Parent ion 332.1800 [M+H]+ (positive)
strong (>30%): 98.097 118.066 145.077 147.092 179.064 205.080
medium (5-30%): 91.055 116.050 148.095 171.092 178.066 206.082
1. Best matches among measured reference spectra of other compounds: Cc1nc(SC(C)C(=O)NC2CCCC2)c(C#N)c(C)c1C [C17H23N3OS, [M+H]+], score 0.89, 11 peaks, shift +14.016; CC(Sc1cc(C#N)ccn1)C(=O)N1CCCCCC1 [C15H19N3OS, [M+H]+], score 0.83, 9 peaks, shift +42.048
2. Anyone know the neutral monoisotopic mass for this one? 331.1718
3. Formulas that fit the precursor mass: C18H25N3OS (+2.7 ppm), C8H26FN9S2 (-2.8 ppm), C12H28Cl2FN5 (+6.5 ppm); 35 CHNOPSFCl formulas within 10 ppm
4. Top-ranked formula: C18H25N3OS
5. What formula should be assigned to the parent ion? C18H26N3OS+
6. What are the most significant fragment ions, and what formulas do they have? 205.080 C11H13N2S+, 147.092 C9H11N2+, 118.066 C8H8N+
7. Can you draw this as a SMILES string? Cc1nc(SC(C)C(=O)N2CCCCCC2)c(C#N)c(C)c1C
8. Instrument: Bruker timsTOF Pro 2
9. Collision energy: 60 eV
10. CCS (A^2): 183.1
